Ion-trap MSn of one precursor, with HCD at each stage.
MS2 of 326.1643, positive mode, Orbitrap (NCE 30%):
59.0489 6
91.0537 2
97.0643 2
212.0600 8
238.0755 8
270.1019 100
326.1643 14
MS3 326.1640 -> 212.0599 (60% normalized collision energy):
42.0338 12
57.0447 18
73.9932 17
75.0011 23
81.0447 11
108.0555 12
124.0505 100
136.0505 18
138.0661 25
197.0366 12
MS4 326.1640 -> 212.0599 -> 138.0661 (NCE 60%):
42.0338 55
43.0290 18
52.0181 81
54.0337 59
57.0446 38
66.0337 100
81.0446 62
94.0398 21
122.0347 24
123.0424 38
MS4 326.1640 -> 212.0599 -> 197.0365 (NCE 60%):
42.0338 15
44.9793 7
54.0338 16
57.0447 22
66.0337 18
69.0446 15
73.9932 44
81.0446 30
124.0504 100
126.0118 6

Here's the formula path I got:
C14H24N5O2S+ -(C7H14O)-> C7H10N5OS+ -(CH3)-> C6H7N5OS+
Adduct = [M+H]+
Formula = C14H23N5O2S
Smiles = Cn1cc(-c2nnc(SC(C)CC)n2CCOC)c(OC)n1
